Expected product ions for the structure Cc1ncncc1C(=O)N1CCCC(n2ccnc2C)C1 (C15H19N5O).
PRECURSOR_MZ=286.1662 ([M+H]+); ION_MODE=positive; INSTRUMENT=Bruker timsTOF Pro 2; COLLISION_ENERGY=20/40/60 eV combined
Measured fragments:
#m/z;Abundance;Annotation
286.167;0.49;C15H20N5O+
204.114;0.68;C11H14N3O+
150.067;0.02;C7H8N3O+
121.040;1.00;C6H5N2O+
93.045;0.20;C5H5N2+
84.082;0.04;C5H10N+
83.061;0.04;C4H7N2+
66.035;0.08;C4H4N+
CCS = 170.3
